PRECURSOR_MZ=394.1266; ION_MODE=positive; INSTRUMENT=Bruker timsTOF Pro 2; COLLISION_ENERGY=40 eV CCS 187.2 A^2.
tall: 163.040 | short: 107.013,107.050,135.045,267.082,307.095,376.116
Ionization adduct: [M+H]+
Anyone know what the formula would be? C20H18F3NO4
Propose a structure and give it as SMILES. O=C(c1cccc2c1OCCO2)N1CCOC(c2cccc(C(F)(F)F)c2)C1
Which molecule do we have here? 4-(2,3-dihydro-1,4-benzodioxine-5-carbonyl)-2-[3-(trifluoromethyl)phenyl]morpholine
